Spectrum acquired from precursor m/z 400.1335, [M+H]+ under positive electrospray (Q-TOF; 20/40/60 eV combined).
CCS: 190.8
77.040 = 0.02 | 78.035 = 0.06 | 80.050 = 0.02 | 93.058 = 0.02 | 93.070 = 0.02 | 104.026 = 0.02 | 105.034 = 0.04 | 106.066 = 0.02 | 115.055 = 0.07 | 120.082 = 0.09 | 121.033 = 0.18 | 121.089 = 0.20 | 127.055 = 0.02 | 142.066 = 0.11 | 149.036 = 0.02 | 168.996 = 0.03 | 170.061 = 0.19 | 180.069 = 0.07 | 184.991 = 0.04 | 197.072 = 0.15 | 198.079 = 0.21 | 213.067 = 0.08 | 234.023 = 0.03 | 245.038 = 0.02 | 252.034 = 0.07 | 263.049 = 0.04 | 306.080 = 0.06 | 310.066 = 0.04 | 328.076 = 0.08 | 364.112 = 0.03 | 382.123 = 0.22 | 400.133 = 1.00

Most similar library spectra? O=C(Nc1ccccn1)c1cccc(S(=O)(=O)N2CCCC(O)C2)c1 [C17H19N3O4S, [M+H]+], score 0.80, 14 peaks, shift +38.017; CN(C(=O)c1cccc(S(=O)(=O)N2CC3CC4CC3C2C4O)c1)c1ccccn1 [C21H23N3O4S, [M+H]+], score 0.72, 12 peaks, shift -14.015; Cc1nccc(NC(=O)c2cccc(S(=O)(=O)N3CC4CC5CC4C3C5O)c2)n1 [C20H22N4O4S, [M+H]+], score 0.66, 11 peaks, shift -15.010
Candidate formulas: C20H21N3O4S (+2.4 ppm), C12H23ClF5N5S (-5.2 ppm), C12H20ClF2N7O4 (+7.2 ppm), C18H21N7S2 (-9.4 ppm); 147 CHNOPSFCl formulas within 10 ppm
Based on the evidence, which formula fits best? C20H21N3O4S
Assigned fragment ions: 382.123 C20H20N3O3S+, 328.076 C16H14N3O3S+, 197.072 C12H9N2O+, 121.089 C8H11N+, 120.082 C8H10N+
Diagnostic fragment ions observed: 105.034 = benzoyl
Suggested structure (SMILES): c1ccc(C(=O)Nc2ccccn2)cc1S(=O)(=O)N1CC2CC3CC2C1C3O
